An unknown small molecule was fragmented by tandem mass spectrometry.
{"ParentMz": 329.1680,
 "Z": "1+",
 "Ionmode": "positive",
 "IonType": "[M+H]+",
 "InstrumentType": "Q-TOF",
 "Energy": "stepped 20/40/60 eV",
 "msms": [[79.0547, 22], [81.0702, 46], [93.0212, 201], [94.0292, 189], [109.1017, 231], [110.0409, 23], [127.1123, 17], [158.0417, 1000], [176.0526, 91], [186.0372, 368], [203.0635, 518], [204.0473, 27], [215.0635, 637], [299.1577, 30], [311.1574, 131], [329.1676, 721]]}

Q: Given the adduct [M+H]+, what is the neutral mass? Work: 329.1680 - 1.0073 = 328.1607 Da.
The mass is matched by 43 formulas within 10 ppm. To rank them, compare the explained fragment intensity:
C16H22F2N2O3 +2.7 ppm, 100%
C11H28N4O3S2 +1.3 ppm, 77%
C10H24N4O8 +4.0 ppm, 77%
Formula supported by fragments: C16H22F2N2O3, +2.7 ppm, RDBE 6.
Fragment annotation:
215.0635 C9H9F2N2O2+, loss of C7H14O
203.0635 C8H9F2N2O2+, loss of C8H14O
186.0372 C8H6F2NO2+, loss of C8H17NO
158.0417 C7H6F2NO+, loss of C9H17NO2
109.1017 C8H13+, loss of C8H10F2N2O3
Fragments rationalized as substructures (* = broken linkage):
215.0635 *CNC(=O)c1cccc(OCC(F)F)n1
203.0635 *NC(=O)c1cccc(OCC(F)F)n1
186.0372 *C(=O)c1cccc(OCC(F)F)n1
158.0417 *c1cccc(OCC(F)F)n1
The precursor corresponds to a C16H22F2N2O3 species with structure CC1CC(CCNC(=O)c2cccc(OCC(F)F)n2)CCO1.
